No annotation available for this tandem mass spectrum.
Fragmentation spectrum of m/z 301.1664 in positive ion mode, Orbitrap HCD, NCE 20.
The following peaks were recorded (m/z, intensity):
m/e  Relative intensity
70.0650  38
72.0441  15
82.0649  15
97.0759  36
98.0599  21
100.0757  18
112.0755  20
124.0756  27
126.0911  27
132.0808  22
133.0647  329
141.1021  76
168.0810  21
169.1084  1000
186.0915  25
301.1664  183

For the [M+H]+ case the neutral comes to 301.1664 - 1.0073 = 300.1591 Da.
My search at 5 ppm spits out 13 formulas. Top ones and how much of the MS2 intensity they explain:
C8H22ClFN8O +0.7 ppm, 26%
C16H20N4O2 +1.7 ppm, 100%
C13H21FN4O3 -2.1 ppm, 97%
C14H25N2O3P -3.9 ppm, 38%
C15H25ClN2O2 -4.4 ppm, 17%
Scoring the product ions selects C16H20N4O2 (mass error +1.7 ppm, RDBE 9).
Which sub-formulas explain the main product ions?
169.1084 C7H13N4O+, loss of C9H8O
133.0647 C9H9O+, loss of C7H12N4O
70.0650 C4H8N+, loss of C12H13N3O2
What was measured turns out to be OC1c2ccccc2CC1n1cc(CN2CCOCC2)nn1, i.e. C16H20N4O2.
